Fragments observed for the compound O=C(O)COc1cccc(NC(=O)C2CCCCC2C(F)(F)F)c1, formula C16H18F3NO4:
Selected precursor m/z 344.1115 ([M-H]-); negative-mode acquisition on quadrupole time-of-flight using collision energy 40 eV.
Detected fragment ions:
108.0458 (340, C6H6NO-), 122.0613 (29, C7H8NO-), 196.0763 (36, C13H10NO-), 198.0919 (245, C13H12NO-), 212.1067 (52, C14H14NO-), 226.0876 (574, C14H12NO2-), 240.1034 (50, C15H14NO2-), 246.0935 (999, C14H13FNO2-), 266.1000 (177, C14H14F2NO2-), 286.1058 (716, C14H15F3NO2-)
